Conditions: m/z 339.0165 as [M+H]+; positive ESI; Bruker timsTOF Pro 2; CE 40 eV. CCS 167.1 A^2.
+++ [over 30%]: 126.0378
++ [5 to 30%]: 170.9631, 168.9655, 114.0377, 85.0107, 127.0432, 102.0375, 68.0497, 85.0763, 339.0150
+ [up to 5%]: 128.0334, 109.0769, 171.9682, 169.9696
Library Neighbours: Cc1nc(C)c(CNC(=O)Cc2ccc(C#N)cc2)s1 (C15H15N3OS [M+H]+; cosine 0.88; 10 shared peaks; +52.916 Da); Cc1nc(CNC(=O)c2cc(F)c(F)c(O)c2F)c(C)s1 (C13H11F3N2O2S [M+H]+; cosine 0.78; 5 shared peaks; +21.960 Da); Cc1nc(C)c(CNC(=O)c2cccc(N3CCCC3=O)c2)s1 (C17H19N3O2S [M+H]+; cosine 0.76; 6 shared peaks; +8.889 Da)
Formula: C14H15BrN2OS
Name: 2-(2-bromophenyl)-N-[(2,4-dimethyl-1,3-thiazol-5-yl)methyl]acetamide
Smiles: Cc1nc(C)c(CNC(=O)Cc2ccccc2Br)s1
